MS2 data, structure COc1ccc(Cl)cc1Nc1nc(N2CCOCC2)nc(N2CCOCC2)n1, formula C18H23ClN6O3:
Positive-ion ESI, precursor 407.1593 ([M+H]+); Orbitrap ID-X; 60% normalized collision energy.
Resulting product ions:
5-30%: m/z 69.044	194.011	236.046	290.080	291.076	303.075	305.092	306.075
30-100%: m/z 113.070	138.066	317.091	331.106	335.102	345.122	347.101	361.117
